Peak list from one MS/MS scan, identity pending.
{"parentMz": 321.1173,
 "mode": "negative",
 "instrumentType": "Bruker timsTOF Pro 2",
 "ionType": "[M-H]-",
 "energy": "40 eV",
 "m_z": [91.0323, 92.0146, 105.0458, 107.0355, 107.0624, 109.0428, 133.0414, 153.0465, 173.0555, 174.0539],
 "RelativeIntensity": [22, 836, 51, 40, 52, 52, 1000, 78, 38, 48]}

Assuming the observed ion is [M-H]-, M is 321.1173 + 1.0073 = 322.1246 Da.
formula_candidates=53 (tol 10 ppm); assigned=C15H16F2N4O2; error=+1.4 ppm; rdbe=9
Identify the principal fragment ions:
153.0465 C7H6FN2O-, loss of C8H9FN2O
105.0458 C6H5N2-, loss of C9H10F2N2O2
92.0146 C5H2NO-, loss of C10H13F2N3O
Substructure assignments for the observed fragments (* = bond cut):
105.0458 *NCc1cccc(*)n1
92.0146 *Oc1cccc(*)n1
Output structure c1ccc(CNC(=O)Nc2cccc(OCC(F)F)n2)nc1C, formula C15H16F2N4O2.
